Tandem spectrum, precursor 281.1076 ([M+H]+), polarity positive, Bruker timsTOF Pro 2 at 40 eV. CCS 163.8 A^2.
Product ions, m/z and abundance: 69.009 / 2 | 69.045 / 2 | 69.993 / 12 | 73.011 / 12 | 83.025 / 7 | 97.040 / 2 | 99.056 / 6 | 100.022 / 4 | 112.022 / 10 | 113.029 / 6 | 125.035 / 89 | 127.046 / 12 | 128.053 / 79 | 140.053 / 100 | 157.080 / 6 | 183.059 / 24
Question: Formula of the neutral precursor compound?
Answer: C12H16N4O2S
Question: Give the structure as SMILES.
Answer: Cc1cc(NC(=O)NCC(C)c2ncc(C)s2)no1
